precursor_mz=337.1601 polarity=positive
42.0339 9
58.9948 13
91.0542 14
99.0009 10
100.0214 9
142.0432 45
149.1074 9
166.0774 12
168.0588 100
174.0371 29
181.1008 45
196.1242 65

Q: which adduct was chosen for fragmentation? [M+H]+. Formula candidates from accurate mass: C15H21FN6S (-1.3 ppm), C19H22F2O3 (-2.6 ppm), C12H22F2N6OS (-4.7 ppm); 24 CHNOPSFCl formulas within 5 ppm. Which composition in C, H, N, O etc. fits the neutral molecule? C15H21FN6S. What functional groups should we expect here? piperazine; pyrimidine; aryl fluoride. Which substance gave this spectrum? 4-Tert-butyl-5-fluoro-6-(4-(5-methyl-1,3,4-thiadiazol-2-yl)piperazin-1-yl)pyrimidine. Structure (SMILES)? n1nc(C)sc1N1CCN(c2ncnc(C(C)(C)C)c2F)CC1. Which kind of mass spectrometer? Orbitrap ID-X. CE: NCE 60%.
